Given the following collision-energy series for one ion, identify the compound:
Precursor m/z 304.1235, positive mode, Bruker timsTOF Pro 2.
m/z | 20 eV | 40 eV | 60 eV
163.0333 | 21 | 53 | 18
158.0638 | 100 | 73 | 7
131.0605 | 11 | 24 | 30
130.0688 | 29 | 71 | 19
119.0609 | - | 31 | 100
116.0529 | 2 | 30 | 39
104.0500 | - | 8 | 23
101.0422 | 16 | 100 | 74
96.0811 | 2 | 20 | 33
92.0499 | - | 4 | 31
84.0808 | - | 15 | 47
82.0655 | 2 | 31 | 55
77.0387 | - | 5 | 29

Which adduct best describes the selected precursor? [M+H]+
Q: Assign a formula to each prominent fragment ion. 158.0638 C7H12NOS+, 130.0688 C6H12NS+, 116.0529 C5H10NS+, 101.0422 C5H9S+, 96.0811 C6H10N+, 92.0499 C6H6N+, 84.0808 C5H10N+, 82.0655 C5H8N+
Q: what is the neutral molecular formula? C14H17N5OS
Propose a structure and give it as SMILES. O=C1NCCCCC1SCc1nnnn1-c1ccccc1
